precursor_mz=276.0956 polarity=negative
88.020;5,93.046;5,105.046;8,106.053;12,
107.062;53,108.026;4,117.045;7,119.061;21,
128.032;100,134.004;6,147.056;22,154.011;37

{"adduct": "[M-H]-", "neutral_mass": "277.1027", "candidate_formulas": "C14H13F2N3O (+0.8 ppm), C7H10F3N9 (+6.3 ppm), C8H18ClF2N3O3 (+8.7 ppm); 23 CHNOPSFCl formulas within 10 ppm", "formula": "C14H13F2N3O", "fragments": "154.011 C7H2F2NO-; 147.056 C8H7N2O-; 128.032 C6H4F2N-; 119.061 C7H7N2-; 107.062 C6H7N2-", "smiles": "O=C(Cn1ccnc1C1CC1)Nc1ccc(F)c(F)c1", "instrument": "Bruker timsTOF Pro 2", "collision_energy": "40 eV", "ccs": "162.8"}
